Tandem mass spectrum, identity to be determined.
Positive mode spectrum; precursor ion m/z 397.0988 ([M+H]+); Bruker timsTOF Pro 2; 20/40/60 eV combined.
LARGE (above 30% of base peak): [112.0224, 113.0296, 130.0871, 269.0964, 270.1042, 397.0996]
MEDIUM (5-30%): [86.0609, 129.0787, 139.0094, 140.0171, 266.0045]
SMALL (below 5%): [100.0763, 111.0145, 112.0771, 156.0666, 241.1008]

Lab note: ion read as [M+H]+, so M = 397.0988 - 1.0073 = 396.0915 Da.
Of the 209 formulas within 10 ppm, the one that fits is C18H21ClN2O4S (+1.2 ppm, RDBE 9).
Product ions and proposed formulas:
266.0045 C12H9ClNO2S+, loss of C6H13NO2
140.0171 C6H6NOS+, loss of C12H16ClNO3
130.0871 C6H12NO2+, loss of C12H10ClNO2S
113.0296 C5H7NS+, loss of C13H15ClNO4
112.0224 C5H6NS+, loss of C13H16ClNO4
Taken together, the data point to c1(C(=O)N2CC(CO)OCC2C)sc(COc2ccc(Cl)cc2)nc1C (C18H21ClN2O4S).
